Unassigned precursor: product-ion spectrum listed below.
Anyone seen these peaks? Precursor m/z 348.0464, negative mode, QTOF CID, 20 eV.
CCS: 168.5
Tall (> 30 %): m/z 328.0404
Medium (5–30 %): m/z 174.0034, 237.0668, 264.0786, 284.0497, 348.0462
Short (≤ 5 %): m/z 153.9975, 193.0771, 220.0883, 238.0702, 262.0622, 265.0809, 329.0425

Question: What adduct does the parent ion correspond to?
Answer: [M-H]-
Question: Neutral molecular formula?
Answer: C15H12FN3O4S
Question: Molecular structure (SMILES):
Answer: O=C(O)c1ccc2[nH]c(CNS(=O)(=O)c3ccccc3F)nc2c1
